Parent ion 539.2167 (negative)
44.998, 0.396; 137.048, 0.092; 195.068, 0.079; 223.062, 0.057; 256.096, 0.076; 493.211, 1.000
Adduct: [M+HCOO]-
Candidate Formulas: C29H29F3N2O2 (+0.8 ppm), C32H31FN2S (-1.4 ppm), C17H33ClFN10O2P (-2.7 ppm), C31H30N2O4 (-4.2 ppm), C23H37ClF6S (-4.8 ppm); 138 CHNOPSFCl formulas within 5 ppm
Formula: C31H30N2O4
Precursor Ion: C32H31N2O6-
Neutral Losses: CH2O2 (formic acid from the adduct) to 493.211
Smiles: Cc1ccc(C(NC(=O)Cc2ccc3oc(C(O)c4c(C)noc4C)cc3c2)c2ccccc2)c(C)c1
Instrument: Orbitrap ID-X, MSn scans merged into one pseudo-MS2
Collision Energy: merged NCE 15/20/40/60
